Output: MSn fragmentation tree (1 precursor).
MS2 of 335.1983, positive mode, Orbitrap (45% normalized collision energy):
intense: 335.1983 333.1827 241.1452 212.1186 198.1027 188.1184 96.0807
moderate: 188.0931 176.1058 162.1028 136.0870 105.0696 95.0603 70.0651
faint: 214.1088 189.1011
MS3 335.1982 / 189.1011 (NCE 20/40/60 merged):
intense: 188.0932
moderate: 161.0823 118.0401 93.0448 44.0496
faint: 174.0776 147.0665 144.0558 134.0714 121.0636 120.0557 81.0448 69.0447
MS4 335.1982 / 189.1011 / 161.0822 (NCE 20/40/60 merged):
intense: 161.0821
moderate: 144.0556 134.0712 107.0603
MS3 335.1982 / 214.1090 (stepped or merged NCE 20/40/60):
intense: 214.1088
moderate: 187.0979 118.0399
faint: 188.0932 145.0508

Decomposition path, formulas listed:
C19H23N6+, minus C8H11N gives C11H12N5+
Question: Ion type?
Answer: [M+H]+
Question: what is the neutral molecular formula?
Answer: C19H22N6
Question: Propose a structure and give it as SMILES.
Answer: n1c(-c2ccccc2)n[nH]c1C1CCN(Cc2nccc(C)n2)CC1
